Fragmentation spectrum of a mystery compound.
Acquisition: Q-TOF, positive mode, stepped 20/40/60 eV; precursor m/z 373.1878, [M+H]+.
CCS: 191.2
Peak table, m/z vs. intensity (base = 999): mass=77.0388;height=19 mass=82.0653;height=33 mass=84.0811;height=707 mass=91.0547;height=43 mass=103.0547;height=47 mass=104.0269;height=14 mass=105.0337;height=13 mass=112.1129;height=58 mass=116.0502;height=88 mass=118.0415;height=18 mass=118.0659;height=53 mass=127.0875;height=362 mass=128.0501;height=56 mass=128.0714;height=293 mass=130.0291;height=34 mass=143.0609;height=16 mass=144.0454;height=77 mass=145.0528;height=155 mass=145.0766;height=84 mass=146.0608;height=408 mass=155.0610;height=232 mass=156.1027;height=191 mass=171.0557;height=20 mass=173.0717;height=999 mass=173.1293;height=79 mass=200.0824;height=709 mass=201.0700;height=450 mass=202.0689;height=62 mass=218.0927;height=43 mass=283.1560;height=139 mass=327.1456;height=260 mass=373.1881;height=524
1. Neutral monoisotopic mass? 372.1798
2. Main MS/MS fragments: 327.1456 C17H19N4O3+; 200.0824 C11H10N3O+; 173.0717 C10H9N2O+; 156.1027 C8H14NO2+; 155.0610 C10H7N2+; 128.0714 C6H10NO2+; 127.0875 C6H11N2O+; 84.0811 C5H10N+
3. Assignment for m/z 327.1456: C17H19N4O3+
4. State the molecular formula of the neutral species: C19H24N4O4
5. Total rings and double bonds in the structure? 10
6. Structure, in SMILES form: n1c(CC(=O)NC2CCN(C(=O)OCC)CC2)c2ccccc2c(=O)n1C
